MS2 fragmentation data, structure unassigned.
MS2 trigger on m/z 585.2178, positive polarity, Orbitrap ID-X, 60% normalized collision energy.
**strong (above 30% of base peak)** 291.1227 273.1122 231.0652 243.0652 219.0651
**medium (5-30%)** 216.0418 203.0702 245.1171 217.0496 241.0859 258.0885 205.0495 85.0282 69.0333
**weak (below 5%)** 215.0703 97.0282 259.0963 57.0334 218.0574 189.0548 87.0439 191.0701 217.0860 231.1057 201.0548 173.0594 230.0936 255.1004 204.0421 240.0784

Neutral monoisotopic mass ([M+H]+): 585.2178 - 1.0073 = 584.2105 Da
Candidates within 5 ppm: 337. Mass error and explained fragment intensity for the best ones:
C27H36O14 0.0 ppm, 99%
C29H33FN4O6S +0.1 ppm, 100%
C27H27F3N8O4 -0.4 ppm, 100%
C21H29FN10O9 +0.4 ppm, 100%
C22H33N8O9P -0.5 ppm, 100%
Tied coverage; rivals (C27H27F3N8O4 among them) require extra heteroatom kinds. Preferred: C27H36O14, 0.0 ppm, RDBE 10.
Taking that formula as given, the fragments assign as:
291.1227 C16H19O5+, loss of C11H18O9
273.1122 C16H17O4+, loss of C11H20O10
245.1171 C15H17O3+, loss of C12H20O11
243.0652 C14H11O4+, loss of C13H26O10
231.0652 C13H11O4+, loss of C14H26O10
219.0651 C12H11O4+, loss of C15H26O10
217.0496 C12H9O4+, loss of C15H28O10
216.0418 C12H8O4+, loss of C15H29O10
203.0702 C12H11O3+, loss of C15H26O11
Putative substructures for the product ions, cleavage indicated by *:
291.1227 *OC(C)(C)C1Cc2c(cc3oc(C)cc(=O)c3c2OC)O1
273.1122 *C(C)(C)C1Cc2c(cc3oc(C)cc(=O)c3c2OC)O1
245.1171 *c1c2c(cc3oc(C)cc(=O)c13)OC(C(*)(C)C)C2
231.0652 *C1Cc2c(cc3oc(C)cc(=O)c3c2OC)O1
Pretty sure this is COc1c2c(cc3oc(C)cc(=O)c13)OC(C(C)(C)OC1OC(COC3OCC(O)(CO)C3O)C(O)C(O)C1O)C2 - formula checks out as C27H36O14.
